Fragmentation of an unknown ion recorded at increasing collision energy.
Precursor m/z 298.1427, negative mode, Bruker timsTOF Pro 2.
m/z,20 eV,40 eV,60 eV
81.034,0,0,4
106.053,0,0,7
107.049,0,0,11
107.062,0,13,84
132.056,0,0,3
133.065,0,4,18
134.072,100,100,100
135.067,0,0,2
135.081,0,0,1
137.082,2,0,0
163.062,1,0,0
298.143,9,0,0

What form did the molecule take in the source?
[M-H]-
Determine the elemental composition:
C14H17N7O
Proposed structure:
C1CC1c1ncc(NC(=O)NC2CCc3ncnn3C2)cn1
